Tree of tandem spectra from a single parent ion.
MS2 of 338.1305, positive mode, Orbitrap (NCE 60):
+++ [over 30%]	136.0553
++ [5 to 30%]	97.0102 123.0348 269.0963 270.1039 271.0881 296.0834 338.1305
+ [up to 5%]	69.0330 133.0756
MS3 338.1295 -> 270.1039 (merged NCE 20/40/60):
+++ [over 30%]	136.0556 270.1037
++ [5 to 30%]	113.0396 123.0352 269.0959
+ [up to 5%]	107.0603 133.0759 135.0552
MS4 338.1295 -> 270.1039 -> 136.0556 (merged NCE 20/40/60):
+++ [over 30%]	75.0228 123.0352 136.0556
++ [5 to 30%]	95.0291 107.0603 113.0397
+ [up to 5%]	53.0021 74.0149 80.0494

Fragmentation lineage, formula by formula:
C19H17FN3O2+ -(C4H4O)-> C15H13FN3O+
{"adduct": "[M+H]+", "formula": "C19H16FN3O2", "smiles": "Cc1nc2ccc(NC(=O)C3CC3)cc2c(=O)n1-c1ccc(F)cc1"}
